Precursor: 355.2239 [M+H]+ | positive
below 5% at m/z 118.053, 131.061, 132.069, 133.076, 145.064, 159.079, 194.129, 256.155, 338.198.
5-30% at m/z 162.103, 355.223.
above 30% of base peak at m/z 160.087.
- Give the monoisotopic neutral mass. 354.2168
- Formula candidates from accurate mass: C19H26N6O (-0.5 ppm), C11H28ClFN10 (-1.3 ppm), C16H35FN2OS2 (-2.4 ppm); 32 CHNOPSFCl formulas within 10 ppm
- Elemental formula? C19H26N6O
- What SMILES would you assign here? CCn1cc(C2OCCCC2NCc2cnc3c(c2)c(C)nn3C)cn1
- MS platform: Bruker timsTOF Pro 2
- CE: stepped 20/40/60 eV
- Collision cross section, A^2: 192.4
